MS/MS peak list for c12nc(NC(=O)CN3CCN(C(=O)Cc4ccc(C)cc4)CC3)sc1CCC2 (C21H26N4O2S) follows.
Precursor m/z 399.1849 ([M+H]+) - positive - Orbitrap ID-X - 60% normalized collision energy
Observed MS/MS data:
strong (>30%): 99.0919 105.0702
medium (5-30%): 44.0496 56.0496 70.0652 82.0653 141.0487 176.1079 231.1506
weak (<5%): 58.0652 84.0684 202.1230
